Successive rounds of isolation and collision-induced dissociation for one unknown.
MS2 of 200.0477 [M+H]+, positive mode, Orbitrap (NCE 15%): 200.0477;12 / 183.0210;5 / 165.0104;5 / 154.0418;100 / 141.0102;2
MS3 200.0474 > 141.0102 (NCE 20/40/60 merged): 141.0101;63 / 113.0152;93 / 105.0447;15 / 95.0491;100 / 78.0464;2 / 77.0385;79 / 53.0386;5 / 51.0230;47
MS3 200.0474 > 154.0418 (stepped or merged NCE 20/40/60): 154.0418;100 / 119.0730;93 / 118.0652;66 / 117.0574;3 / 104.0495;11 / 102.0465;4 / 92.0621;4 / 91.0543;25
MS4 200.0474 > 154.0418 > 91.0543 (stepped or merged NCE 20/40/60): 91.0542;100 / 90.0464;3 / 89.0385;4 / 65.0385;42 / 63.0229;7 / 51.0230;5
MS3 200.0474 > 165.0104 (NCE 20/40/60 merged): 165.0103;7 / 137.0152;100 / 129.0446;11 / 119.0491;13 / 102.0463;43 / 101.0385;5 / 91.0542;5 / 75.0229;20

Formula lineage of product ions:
C9H11ClNO2+ -(C2H5NO)-> C7H6ClO+
C9H11ClNO2+ -(CH2O2)-> C8H9ClN+ -(CH2ClN)-> C7H7+
C9H11ClNO2+ -(H5NO)-> C9H6ClO+
Which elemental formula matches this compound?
C9H10ClNO2
Compound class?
Organic acids and derivatives > Carboxylic acids and derivatives > Amino acids, peptides, and analogues
Structure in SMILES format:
c1cc(Cl)ccc1CC(N)C(=O)O
Which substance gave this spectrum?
Fenclonine
